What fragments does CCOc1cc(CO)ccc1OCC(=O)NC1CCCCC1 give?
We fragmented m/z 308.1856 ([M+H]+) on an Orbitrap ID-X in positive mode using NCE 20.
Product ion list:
strong (>30%): 181.0857 [C10H13O3+] 208.0967 [C11H14NO3+] 226.1073 [C11H16NO4+] 290.1750 [C17H24NO3+] 308.1853 [C17H26NO4+]
medium (5-30%): 137.0596 [C8H9O2+] 140.1068 [C8H14NO+] 151.0752 [C9H11O2+] 191.0701 [C11H11O3+] 196.0968 [C10H14NO3+] 278.1751 [C16H24NO3+]
weak (<5%): 60.0443 [C2H6NO+] 83.0854 [C6H11+] 98.0963 [C6H12N+] 112.1118 [C7H14N+] 168.0782 [C9H12O3+]
